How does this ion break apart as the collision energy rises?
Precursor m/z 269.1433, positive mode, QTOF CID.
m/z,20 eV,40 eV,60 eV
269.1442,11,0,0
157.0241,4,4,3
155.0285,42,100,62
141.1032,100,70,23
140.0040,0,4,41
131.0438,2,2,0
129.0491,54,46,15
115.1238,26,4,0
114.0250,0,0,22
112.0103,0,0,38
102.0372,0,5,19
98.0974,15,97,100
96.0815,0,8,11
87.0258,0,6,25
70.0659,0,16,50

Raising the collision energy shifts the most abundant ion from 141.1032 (C7H13N2O+) to 98.0974 (C6H12N+).
Adduct: [M+H]+
Formula: C12H20N4OS
Smiles: CCc1cnc(NC(=O)NC2CCN(C)CC2)s1
Name: 3-(5-ethyl-1,3-thiazol-2-yl)-1-(1-methylpiperidin-4-yl)urea
